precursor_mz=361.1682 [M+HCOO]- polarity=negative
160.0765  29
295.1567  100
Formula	C17H21FN4O
Fragments	295.1567 C17H19N4O-, 160.0765 C10H10NO-
Smiles	Cc1ccc(NCCNC(=O)C(C)(C)c2ccccc2F)nn1
Instrument	Bruker timsTOF Pro 2
Collision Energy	20 eV
Ccs	184.9
